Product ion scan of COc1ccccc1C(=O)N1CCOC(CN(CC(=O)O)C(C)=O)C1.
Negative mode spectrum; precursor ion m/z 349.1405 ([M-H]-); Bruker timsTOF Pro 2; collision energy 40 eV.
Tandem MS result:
m/z | Intensität | Zuordnung
307.130 | 32 | C15H19N2O5-
247.110 | 13 | C13H15N2O3-
194.081 | 28 | 
176.071 | 5 | C10H10NO2-
162.055 | 13 | 
155.081 | 4 | 
151.041 | 13 | C8H7O3-
146.061 | 4 | C9H8NO-
144.044 | 4 | 
137.024 | 100 | C7H5O3-
133.030 | 15 | C8H5O2-
132.047 | 3 | C8H6NO-
107.051 | 20 | C7H7O-
93.034 | 27 | C6H5O-
86.062 | 13 | C4H8NO-
72.046 | 87 | C3H6NO-
Ion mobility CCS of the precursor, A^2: 176.6
